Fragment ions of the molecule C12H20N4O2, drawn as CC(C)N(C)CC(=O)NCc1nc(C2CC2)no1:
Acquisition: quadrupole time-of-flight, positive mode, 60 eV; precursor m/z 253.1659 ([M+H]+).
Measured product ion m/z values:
m/z 83.0593 ... 56, 85.0789 ... 77, 86.0966 ... 999, 111.0562 ... 312.
